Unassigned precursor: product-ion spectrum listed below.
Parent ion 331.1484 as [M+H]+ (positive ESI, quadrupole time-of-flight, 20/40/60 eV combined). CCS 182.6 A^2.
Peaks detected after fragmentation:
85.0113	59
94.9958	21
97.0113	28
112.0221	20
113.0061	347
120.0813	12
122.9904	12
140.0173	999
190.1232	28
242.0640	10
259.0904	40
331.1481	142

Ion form [M+H]+; neutral M computed as 331.1484 - 1.0073 = 330.1411.
Only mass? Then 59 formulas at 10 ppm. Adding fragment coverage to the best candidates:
C15H23FN2O3S -0.7 ppm, 97%
C9H24FN6O2PS +2.5 ppm, 31%
C18H22N2O2S +2.8 ppm, 97%
C8H20F2N8O2S +4.0 ppm, 34%
C13H22F4N2OS +6.7 ppm, 32%
Parsimony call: C18H22N2O2S (+2.8 ppm, RDBE 9) beats C15H23FN2O3S, which covers the fragments equally but needs more heteroatom kinds.
Main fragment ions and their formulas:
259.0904 C14H15N2OS+, loss of C4H8O
140.0173 C6H6NOS+, loss of C12H17NO
113.0061 C5H5OS+, loss of C13H18N2O
85.0113 C4H5S+, loss of C14H18N2O2
Fragments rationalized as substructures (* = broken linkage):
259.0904 *C(CN(*)Cc1cc(C(N)=O)cs1)c1ccccc1
140.0173 *Cc1cc(C(N)=O)cs1
113.0061 *C(=O)c1csc(*)c1
85.0113 *c1csc(*)c1
The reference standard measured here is 5-[(5,5-dimethyl-2-phenylmorpholin-4-yl)methyl]thiophene-3-carboxamide, C18H22N2O2S, C1OC(c2ccccc2)CN(Cc2cc(C(N)=O)cs2)C1(C)C.
